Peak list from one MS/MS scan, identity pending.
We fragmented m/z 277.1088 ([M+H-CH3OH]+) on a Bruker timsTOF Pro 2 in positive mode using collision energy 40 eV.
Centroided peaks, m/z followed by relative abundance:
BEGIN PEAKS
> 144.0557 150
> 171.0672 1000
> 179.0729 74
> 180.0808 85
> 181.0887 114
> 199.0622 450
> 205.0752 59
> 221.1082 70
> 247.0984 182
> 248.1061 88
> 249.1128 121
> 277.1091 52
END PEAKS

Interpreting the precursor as [M+H-CH3OH]+ gives M = 277.1088 + 31.0189, i.e. 308.1277 Da.
36 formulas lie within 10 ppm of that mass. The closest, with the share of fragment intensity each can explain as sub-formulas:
C8H18FN8O2P +1.0 ppm, 100%
C17H16N4O2 +1.3 ppm, 100%
C14H17FN4O3 -2.4 ppm, 98%
Candidate C17H16N4O2 preferred (+1.3 ppm, RDBE 12); candidates such as C8H18FN8O2P achieve the same coverage only with more heteroatom kinds.
The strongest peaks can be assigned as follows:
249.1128 C15H13N4+, loss of carbon monoxide (CO)
248.1061 C15H12N4+, loss of CHO
247.0984 C15H11N4+, loss of formaldehyde (CH2O)
199.0622 C10H7N4O+, loss of benzene (C6H6)
181.0887 C13H11N+, loss of C3H2N3O
171.0672 C9H7N4+, loss of C7H6O
144.0557 C8H6N3+, loss of C8H7NO
Pretty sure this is 2-methoxy-2-phenyl-N-[3-(4H-1,2,4-triazol-3-yl)phenyl]acetamide, C17H16N4O2, SMILES COC(C(=O)Nc1cccc(-c2nnc[nH]2)c1)c1ccccc1.
